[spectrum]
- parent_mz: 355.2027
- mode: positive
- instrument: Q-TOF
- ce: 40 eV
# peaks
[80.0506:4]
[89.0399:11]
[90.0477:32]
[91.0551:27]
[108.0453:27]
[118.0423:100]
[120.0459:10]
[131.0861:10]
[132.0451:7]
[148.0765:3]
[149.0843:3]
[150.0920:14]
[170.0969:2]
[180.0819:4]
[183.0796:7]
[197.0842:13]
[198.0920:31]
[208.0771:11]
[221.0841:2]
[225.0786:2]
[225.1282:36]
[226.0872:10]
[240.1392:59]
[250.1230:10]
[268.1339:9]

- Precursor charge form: [M+H]+
- Identify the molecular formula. C21H26N2O3
- Annotate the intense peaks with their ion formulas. 240.1392 C16H18NO+, 198.0920 C13H12NO+, 197.0842 C13H11NO+, 150.0920 C9H12NO+, 118.0423 C8H6O+, 108.0453 C6H6NO+, 91.0551 C7H7+, 90.0477 C7H6+
- Are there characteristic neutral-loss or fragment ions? 91.0551 = benzyl/tropylium
- Connectivity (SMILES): CCCOc1ccccc1NC(=O)c1ccc(CN2CCOCC2)cc1
